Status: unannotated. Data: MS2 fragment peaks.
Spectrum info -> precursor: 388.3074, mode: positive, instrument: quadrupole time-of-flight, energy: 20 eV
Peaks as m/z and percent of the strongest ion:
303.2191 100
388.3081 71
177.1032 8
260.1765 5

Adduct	[M+H]+
Formula	C22H37N5O
Groups	amide; tertiary amine; piperidine; pyrazole
Smiles	Cc1c(C(=O)NCC2(N3CCCCC3)CCN(C)CC2)cnn1C1CCCC1
